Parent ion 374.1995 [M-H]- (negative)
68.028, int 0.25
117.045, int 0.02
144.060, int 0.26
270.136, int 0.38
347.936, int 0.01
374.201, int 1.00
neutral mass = 375.2059
formula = C22H25N5O
smiles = C(=O)(NCC1CCN(CCc2ccccc2)C1)c1cccc(-n2cncn2)c1
instrument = Bruker timsTOF Pro 2
collision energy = 20/40/60 eV combined
ccs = 201.2
